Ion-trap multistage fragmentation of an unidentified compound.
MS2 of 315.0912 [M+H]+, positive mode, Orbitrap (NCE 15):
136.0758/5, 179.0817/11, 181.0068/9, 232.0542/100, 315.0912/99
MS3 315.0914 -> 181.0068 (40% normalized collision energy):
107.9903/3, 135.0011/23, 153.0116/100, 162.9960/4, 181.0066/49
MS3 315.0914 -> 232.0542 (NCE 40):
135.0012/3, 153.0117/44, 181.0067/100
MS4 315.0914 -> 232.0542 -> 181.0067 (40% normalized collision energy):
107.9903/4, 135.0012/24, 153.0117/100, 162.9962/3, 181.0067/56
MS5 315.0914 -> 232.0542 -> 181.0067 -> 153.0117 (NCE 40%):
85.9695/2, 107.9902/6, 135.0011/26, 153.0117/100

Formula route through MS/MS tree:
C15H15N4O2S+ -(C4H5NO)-> C11H10N3OS+
{"formula": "C15H14N4O2S", "smiles": "Cc1cc(C2CCCN2C(=O)c2nc3cccnc3s2)no1"}
